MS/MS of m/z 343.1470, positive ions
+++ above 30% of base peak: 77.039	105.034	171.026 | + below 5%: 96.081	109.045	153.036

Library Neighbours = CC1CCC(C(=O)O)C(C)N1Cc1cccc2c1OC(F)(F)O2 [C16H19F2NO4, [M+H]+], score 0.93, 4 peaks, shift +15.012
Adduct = [M+H]+
Neutral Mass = 342.1391
Formula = C16H20F2N2O4
Fragments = 171.026 C8H5F2O2+, 105.034 C7H5O+, 77.039 C6H5+
Smiles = CNC(=O)CC1(O)CCCN(Cc2cccc3c2OC(F)(F)O3)C1
Name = 2-{1-[(2,2-difluoro-1,3-dioxaindan-4-yl)methyl]-3-hydroxypiperidin-3-yl}-N-methylacetamide
Instrument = Bruker timsTOF Pro 2
Collision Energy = 60 eV
Ccs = 172.8
